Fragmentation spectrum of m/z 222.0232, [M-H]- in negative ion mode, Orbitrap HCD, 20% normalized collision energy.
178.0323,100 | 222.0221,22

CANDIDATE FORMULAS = C8H3F2N5O (-0.4 ppm), C10H9NO3S (+0.7 ppm), C8H11F2NS2 (+1.7 ppm); 6 CHNOPSFCl formulas within 5 ppm
FORMULA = C10H9NO3S
SMILES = O=C1CCSc2ccc(C(=O)O)cc2N1
